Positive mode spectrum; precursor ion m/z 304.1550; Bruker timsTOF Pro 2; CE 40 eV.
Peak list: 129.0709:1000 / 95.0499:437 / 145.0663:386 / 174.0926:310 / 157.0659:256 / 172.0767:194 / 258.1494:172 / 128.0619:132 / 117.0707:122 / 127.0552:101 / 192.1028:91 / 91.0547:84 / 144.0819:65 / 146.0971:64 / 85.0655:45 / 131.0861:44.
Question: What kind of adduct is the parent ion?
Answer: [M+H]+
Question: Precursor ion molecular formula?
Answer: C17H22NO4+
Question: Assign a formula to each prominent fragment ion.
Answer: 145.0663 C10H9O+; 129.0709 C10H9+; 95.0499 C6H7O+
Question: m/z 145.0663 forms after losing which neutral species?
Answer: C7H13NO3
Question: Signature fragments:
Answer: 91.0547 = benzyl/tropylium
Question: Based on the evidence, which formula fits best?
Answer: C17H21NO4
Question: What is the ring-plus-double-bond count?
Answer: 8
Question: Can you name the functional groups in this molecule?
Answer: carboxylic acid; amide; alcohol; benzene ring; pyrrolidine
Question: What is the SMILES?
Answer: O=C(O)C1CN(C(=O)C2(O)CCCC2)CC1c1ccccc1
